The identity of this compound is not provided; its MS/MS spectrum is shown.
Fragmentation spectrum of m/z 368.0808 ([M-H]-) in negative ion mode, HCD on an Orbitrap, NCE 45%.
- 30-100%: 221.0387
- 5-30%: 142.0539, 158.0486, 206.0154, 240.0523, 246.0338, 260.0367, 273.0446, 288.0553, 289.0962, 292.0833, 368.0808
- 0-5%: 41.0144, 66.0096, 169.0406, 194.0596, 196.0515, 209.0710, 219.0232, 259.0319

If [M-H]- is correct, the neutral compound is 368.0808 + 1.0073 = 369.0881 Da.
formula_candidates=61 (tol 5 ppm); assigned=C17H15N5O3S; error=-4.0 ppm; rdbe=13
Given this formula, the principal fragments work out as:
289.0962 C16H11N5O-, loss of CH3O2S
288.0553 C12H10N5O2S-, loss of C5H4O
273.0446 C12H9N4O2S-, loss of C5H5NO
Record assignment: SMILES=CS(=O)(=O)c1ccc(-c2cnc(NCc3ccco3)n3cnnc23)cc1; formula=C17H15N5O3S
Which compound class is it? Triazolopyrimidines
